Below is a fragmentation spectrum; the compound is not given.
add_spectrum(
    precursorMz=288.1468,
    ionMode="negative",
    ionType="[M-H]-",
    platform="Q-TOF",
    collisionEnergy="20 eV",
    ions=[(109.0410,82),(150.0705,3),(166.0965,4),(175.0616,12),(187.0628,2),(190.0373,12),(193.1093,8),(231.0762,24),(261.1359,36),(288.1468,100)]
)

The [M-H]- assignment implies a neutral mass of 288.1468 + 1.0073 = 289.1541 Da.
A 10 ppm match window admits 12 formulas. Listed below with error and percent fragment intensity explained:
C14H19N5O2 +0.7 ppm, 90%
C11H23ClF3N3 +2.8 ppm, 78%
C11H20FN5O3 -3.3 ppm, 49%
C9H20ClN9 +3.7 ppm, 46%
Given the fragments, C14H19N5O2 is the most plausible formula (+0.7 ppm; RDBE 8).
Assign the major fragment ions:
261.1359 C13H17N4O2-, loss of hydrogen cyanide (CHN)
231.0762 C10H9N5O2-, loss of C4H9
190.0373 C7H4N5O2-, loss of C7H14
175.0616 C8H7N4O-, loss of C6H11NO
109.0410 C5H5N2O-, loss of C9H13N3O
Fragmentation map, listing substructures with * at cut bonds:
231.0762 *C(=O)Nc1cnn(Cc2noc(C3CC3)n2)c1
190.0373 *C(=O)Nc1cnn(Cc2noc(*)n2)c1
109.0410 *c1noc(C2CC2)n1
Confirmed: CC(C)(C)C(=O)Nc1cnn(Cc2noc(C3CC3)n2)c1 (C14H19N5O2).
